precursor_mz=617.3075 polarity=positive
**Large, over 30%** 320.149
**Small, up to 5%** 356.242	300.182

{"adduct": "[2M+Na]+", "formula": "C16H19N5O", "fragments": "320.149 C16H19N5NaO+", "instrument": "Bruker timsTOF Pro 2", "collision_energy": "40 eV", "ccs": "240.6"}
